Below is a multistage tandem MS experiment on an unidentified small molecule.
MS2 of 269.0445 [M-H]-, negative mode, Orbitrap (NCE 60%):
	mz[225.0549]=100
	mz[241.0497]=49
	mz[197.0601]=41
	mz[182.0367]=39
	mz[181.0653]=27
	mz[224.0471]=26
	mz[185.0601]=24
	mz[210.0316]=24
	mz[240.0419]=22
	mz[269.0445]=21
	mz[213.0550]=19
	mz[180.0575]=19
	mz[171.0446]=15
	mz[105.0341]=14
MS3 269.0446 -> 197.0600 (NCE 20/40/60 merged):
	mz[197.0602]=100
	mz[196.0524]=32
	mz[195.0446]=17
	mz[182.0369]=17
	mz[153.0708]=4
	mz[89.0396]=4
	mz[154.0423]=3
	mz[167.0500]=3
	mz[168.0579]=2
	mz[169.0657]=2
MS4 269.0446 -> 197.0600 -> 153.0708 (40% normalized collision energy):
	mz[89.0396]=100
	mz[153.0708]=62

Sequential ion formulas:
C15H9O5- -(C2O3)-> C13H9O2- -(CO2)-> C12H9-
- Which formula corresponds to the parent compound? C15H10O5
- What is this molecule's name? emodin
- What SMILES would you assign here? Cc1cc(O)c2c(c1)C(=O)c1cc(O)cc(O)c1C2=O
- Organisms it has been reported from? Senna alata, Cassia javanica and others
